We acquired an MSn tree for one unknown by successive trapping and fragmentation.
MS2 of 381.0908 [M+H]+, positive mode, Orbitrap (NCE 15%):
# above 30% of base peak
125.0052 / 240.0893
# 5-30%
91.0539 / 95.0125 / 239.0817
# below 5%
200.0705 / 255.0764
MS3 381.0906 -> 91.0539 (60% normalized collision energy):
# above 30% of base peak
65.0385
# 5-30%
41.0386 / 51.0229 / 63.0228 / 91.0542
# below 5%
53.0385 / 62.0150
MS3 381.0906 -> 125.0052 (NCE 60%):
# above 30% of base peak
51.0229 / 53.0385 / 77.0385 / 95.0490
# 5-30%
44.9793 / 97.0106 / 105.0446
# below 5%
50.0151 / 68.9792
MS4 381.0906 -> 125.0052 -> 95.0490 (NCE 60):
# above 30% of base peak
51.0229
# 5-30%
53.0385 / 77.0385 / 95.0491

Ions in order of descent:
C20H17N2O4S+ -(C13H10N2O4S)-> C7H7+
C20H17N2O4S+ -(C14H12N2O3)-> C6H5OS+
{"formula": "C20H16N2O4S", "smiles": "O=S(=O)(c1ccccc1)c1nc(-c2ccco2)oc1NCc1ccccc1"}
